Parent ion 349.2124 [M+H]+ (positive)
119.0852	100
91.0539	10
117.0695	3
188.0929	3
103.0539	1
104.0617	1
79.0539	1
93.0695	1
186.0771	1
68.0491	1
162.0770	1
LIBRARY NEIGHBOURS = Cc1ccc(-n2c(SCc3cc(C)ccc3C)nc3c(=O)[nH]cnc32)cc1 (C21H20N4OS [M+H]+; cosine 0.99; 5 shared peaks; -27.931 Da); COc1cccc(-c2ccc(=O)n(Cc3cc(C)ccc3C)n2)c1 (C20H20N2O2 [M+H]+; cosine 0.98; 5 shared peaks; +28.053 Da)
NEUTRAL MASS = 348.2062
FORMULA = C20H24N6
PRECURSOR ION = C20H25N6+
SMILES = Cc1ccc(C)c(CN2CCN(c3ccc(-n4cccn4)nn3)CC2)c1
INSTRUMENT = Orbitrap ID-X
COLLISION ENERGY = NCE 60%
